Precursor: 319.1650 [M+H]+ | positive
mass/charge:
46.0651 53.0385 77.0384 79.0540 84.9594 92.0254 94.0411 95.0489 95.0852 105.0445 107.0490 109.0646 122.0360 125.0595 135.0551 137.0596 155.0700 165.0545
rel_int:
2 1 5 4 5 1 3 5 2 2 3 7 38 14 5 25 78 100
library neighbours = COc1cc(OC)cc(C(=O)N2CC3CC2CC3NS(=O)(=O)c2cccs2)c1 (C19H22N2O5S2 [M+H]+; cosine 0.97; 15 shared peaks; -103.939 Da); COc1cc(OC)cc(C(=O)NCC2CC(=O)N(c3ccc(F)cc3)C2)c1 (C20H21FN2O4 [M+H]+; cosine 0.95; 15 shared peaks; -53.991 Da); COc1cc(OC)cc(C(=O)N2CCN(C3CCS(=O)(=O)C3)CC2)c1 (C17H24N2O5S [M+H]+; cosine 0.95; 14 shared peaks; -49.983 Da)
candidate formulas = C17H22N2O4 (-0.7 ppm), C8H24FN6O4P (-1.1 ppm), C9H24ClFN6O3 (-1.6 ppm), C10H19FN8O3 (+4.1 ppm), C18H18N6 (-4.9 ppm); 20 CHNOPSFCl formulas within 5 ppm
formula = C17H22N2O4
fragments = 165.0545 C9H9O3+; 137.0596 C8H9O2+; 122.0360 C7H6O2+
smiles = COc1cc(OC)cc(C(=O)NCC(c2ccco2)N(C)C)c1
instrument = Orbitrap ID-X
collision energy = NCE 60
